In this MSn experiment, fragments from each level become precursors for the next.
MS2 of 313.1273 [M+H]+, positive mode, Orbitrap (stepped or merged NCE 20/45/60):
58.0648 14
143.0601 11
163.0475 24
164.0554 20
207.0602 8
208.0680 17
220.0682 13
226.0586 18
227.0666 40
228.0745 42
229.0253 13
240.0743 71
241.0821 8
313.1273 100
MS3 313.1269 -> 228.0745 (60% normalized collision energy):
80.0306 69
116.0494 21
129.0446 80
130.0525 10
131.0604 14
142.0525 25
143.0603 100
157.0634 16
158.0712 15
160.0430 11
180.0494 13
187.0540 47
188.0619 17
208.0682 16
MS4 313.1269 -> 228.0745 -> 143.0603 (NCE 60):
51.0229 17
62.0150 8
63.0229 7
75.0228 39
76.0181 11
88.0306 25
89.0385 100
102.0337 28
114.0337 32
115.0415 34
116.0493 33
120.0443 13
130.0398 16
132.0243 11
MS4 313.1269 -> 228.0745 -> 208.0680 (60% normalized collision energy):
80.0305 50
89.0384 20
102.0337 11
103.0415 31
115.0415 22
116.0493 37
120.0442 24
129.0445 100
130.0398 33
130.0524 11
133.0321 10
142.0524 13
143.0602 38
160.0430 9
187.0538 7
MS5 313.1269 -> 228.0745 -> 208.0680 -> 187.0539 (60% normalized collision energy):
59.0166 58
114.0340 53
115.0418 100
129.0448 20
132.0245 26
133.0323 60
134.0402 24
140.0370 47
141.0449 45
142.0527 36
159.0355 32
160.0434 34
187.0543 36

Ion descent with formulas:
C14H16F3N4O+ -(C4H7NO)-> C10H9F3N3+ -(CH2F3N)-> C9H7N2+
C14H16F3N4O+ -(C4H7NO)-> C10H9F3N3+ -(FH)-> C10H8F2N3+ -(FH2)-> C10H6FN3+
formula	C14H15F3N4O
smiles	CCNC(=O)CN(C)c1nc(C(F)(F)F)nc2ccccc12
